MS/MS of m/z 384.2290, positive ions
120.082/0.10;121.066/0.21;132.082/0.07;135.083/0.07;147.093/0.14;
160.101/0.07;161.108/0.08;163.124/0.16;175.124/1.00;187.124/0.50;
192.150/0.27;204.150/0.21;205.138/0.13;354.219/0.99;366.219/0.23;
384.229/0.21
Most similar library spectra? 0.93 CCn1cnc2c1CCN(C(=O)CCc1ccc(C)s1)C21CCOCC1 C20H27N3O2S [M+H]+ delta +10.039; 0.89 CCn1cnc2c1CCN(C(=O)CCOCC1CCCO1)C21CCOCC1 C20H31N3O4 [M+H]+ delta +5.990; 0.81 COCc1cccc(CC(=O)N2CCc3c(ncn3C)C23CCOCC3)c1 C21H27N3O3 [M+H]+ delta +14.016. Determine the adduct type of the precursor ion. [M+H]+. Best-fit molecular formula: C22H29N3O3. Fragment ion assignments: 366.219 C22H28N3O2+, 354.219 C21H28N3O2+, 192.150 C11H18N3+, 187.124 C12H15N2+, 175.124 C11H15N2+. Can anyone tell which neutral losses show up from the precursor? H2O (water) to 366.219, CH2O (formaldehyde) to 354.219. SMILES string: CCn1cnc2c1CCN(C(=O)CCc1ccccc1OC)C21CCOCC1. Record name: 1-{1-ethyl-1,5,6,7-tetrahydrospiro[imidazo[4,5-c]pyridine-4,4'-oxan]-5-yl}-3-(2-methoxyphenyl)propan-1-one. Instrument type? Bruker timsTOF Pro 2. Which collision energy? 40 eV. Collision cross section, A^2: 190.5.
